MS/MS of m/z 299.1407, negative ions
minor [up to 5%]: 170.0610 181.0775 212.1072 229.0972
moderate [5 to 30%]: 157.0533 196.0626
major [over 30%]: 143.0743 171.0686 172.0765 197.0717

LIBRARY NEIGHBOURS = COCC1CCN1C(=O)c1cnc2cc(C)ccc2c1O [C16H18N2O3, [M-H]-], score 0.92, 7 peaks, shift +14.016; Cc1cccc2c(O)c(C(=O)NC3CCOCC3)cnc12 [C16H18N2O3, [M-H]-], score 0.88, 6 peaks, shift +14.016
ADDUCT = [M-H]-
FORMULA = C17H20N2O3
FRAGMENTS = 197.0717 C12H9N2O-, 172.0765 C11H10NO-, 171.0686 C11H9NO-, 157.0533 C10H7NO-, 143.0743 C10H9N-
SMILES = Cc1cc(C)c2ncc(C(=O)N(C)C3CCOC3)c(O)c2c1
NAME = 4-hydroxy-N,6,8-trimethyl-N-(oxolan-3-yl)quinoline-3-carboxamide
INSTRUMENT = Bruker timsTOF Pro 2
COLLISION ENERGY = 60 eV
CCS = 175.9
